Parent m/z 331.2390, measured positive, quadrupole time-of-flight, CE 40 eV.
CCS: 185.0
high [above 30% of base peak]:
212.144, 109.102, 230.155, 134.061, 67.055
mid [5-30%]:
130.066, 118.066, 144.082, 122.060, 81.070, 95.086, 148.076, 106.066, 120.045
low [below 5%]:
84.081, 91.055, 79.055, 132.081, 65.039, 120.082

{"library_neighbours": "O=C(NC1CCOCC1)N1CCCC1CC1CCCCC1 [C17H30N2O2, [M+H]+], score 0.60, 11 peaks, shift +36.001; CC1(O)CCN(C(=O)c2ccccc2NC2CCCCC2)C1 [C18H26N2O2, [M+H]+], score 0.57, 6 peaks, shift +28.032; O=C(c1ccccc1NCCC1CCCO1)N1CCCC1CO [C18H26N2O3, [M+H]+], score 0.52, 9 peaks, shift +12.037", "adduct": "[M+H]+", "formula": "C20H30N2O2", "fragments": "230.155 C15H20NO+; 212.144 C15H18N+; 134.061 C8H8NO+; 109.102 C8H13+; 67.055 C5H7+", "smiles": "O=C(c1ccccc1NCCCC1CCCC1)N1CCCC(O)C1", "name": "1-{2-[(3-cyclopentylpropyl)amino]benzoyl}piperidin-3-ol"}
